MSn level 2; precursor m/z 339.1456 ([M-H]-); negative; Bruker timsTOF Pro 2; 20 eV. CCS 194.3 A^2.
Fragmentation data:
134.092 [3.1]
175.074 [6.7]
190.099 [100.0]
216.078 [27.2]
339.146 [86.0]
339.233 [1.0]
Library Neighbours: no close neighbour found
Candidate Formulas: C14H24F3N2O2P (+0.4 ppm), C13H20F4N4O2 (+1.9 ppm), C18H20N4O3 (-2.0 ppm), C10H22ClFN8O2 (-2.8 ppm); 52 CHNOPSFCl formulas within 10 ppm
Formula: C18H20N4O3
Fragments: 216.078 C11H10N3O2-, 190.099 C10H12N3O-
Smiles: c1(=O)[nH]n(C)c2nc(C)c(CC(=O)Nc3ccc(OC)cc3)c(C)c12
